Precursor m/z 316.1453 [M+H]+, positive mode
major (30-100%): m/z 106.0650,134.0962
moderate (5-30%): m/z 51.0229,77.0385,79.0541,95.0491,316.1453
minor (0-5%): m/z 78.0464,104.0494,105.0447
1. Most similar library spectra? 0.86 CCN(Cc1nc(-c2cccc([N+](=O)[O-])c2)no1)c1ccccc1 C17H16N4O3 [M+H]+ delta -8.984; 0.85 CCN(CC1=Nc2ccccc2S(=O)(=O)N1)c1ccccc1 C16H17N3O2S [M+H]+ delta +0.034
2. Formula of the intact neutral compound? C17H18FN3O2
3. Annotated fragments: 134.0962 C9H12N+; 106.0650 C7H8N+; 105.0447 C6H5N2+; 79.0541 C6H7+; 77.0385 C6H5+
4. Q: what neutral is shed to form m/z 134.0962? C8H7FN2O2
5. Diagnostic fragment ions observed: 77.0385 = phenyl
6. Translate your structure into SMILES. CCN(CC(=O)Nc1ccc(F)c(C(N)=O)c1)c1ccccc1
7. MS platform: Orbitrap ID-X, MSn scans merged into one pseudo-MS2
8. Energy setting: NCE 20/30/40/60 merged
